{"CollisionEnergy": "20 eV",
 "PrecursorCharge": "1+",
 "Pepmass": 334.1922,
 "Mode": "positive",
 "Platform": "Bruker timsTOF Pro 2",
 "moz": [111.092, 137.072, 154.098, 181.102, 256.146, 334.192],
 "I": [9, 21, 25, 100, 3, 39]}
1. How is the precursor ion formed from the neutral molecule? [M+H]+
2. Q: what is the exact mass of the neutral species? 333.1841
3. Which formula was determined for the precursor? C21H24N3O+
4. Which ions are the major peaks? 181.102 C14H13+, 154.098 C7H12N3O+, 137.072 C7H9N2O+
5. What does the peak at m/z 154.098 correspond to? C7H12N3O+
6. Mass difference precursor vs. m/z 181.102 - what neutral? C7H11N3O
7. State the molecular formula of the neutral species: C21H23N3O
8. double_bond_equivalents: 12
9. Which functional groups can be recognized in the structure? nitrile; urea; benzene ring; piperidine
10. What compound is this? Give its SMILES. N#CC1CCN(C(=O)NC(Cc2ccccc2)c2ccccc2)CC1
